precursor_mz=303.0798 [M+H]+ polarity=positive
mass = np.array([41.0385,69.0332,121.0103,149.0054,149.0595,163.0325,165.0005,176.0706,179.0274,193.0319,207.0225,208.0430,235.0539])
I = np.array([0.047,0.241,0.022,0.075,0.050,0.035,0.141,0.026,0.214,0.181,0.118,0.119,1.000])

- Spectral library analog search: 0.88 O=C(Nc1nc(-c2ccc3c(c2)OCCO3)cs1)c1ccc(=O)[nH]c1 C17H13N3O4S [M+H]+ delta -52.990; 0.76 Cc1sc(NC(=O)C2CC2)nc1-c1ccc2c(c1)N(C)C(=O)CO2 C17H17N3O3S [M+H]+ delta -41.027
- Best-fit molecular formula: C15H14N2O3S
- How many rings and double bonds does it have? 10
- What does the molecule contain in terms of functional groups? amide, benzene ring, thiazole
- Structure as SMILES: c12cc(-c3csc(NC(=O)C4CC4)n3)ccc1OCCO2
- Name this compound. N-[4-(2,3-dihydro-1,4-benzodioxin-6-yl)-1,3-thiazol-2-yl]cyclopropanecarboxamide
- MS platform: Orbitrap ID-X
- CE: NCE 60%
